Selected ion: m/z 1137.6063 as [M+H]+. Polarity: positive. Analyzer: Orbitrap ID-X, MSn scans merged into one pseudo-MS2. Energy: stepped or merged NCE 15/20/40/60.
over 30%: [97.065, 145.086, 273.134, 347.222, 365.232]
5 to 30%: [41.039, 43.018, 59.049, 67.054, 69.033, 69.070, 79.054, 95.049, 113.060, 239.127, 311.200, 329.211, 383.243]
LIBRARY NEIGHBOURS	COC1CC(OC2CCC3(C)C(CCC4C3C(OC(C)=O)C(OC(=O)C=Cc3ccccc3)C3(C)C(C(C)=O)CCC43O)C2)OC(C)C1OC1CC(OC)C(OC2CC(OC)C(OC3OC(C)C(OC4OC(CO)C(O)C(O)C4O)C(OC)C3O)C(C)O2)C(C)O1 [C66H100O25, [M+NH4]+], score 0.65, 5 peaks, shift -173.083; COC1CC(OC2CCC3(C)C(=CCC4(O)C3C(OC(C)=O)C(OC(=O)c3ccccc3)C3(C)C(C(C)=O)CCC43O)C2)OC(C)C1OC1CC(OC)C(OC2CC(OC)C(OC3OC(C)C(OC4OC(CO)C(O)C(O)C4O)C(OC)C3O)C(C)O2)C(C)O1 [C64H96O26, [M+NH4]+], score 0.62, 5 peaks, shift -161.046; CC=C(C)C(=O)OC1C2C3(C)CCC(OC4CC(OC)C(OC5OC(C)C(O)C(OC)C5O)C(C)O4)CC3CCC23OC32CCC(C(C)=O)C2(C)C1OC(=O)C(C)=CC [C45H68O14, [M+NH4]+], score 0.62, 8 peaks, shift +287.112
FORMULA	C55H92O24
CLASS	Steroids and steroid derivatives / Steroidal glycosides
SMILES	COC1CC(OC2CCC3(C)C(=CCC4(O)C3C(O)C(O)C3(C)C(C(C)O)CCC43O)C2)OC(C)C1OC1CC(OC)C(OC2CC(OC)C(OC3OC(C)C(OC4OC(CO)C(O)C(O)C4O)C(OC)C3O)C(C)O2)C(C)O1
